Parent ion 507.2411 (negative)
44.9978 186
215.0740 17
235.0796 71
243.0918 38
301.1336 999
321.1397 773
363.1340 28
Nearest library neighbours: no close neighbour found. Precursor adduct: [M+HCOO]-. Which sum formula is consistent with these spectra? C27H31FN4O2. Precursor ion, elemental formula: C28H32FN4O4-. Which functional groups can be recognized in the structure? amide, tertiary amine, benzene ring, pyridine, morpholine, pyrrolidine, aryl fluoride. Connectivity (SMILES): O=C(NCCN1CCCC1)c1cc(-c2ccc(CN3CCOCC3)cc2)nc2ccc(F)cc12. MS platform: Orbitrap ID-X. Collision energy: NCE 60%.
